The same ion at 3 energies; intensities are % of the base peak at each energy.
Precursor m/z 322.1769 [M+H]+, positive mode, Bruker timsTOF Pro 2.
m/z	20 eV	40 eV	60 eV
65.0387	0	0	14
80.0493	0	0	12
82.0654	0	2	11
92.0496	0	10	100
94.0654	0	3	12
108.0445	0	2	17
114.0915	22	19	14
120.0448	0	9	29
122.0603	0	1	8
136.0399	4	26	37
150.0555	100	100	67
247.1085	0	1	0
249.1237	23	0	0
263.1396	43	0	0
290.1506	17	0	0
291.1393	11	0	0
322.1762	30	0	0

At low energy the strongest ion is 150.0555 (C8H8NO2+), but at high energy 92.0496 (C6H6N+) outgrows it.
Elemental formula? C16H23N3O4. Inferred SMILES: CNC(=O)C1(COC)CCCN1C(=O)c1ccc(C)nc1OC.
